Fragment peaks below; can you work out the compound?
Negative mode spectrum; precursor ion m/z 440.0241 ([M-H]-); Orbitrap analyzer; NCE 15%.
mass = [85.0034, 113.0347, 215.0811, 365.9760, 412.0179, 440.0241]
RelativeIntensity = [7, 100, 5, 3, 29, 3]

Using [M-H]-, the arithmetic 440.0241 + 1.0073 gives 441.0314 Da for M.
Elemental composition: C20H16BrN3O4, -2.4 ppm, RDBE 14.
Main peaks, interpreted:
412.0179 C20H15BrNO4-, loss of nitrogen (N2)
215.0811 C12H11N2O2-, loss of C8H4BrNO2
113.0347 C4H5N2O2-, loss of C16H10BrNO2
85.0034 C2HN2O2-, loss of C18H14BrNO2
All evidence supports C20H16BrN3O4 with the connectivity CCOC(=O)C1=NNC2(c3ccccc3)C(=O)N(c3cccc(Br)c3)C(=O)C12.
